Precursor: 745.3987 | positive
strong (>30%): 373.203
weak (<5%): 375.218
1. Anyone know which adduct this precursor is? [2M+H]+
2. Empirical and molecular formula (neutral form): C23H24N4O
3. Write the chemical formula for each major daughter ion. 373.203 C23H25N4O+
4. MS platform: Bruker timsTOF Pro 2
5. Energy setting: 20 eV
6. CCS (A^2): 274.3
